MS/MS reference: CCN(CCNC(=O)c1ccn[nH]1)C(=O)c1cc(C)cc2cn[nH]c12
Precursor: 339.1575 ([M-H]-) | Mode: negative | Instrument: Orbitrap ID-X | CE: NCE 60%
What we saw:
strong [over 30%]: [131.0614]
medium [5 to 30%]: [202.0989 67.0298 41.9981]
weak [up to 5%]: [245.1413 174.0674 156.0567 110.0358]
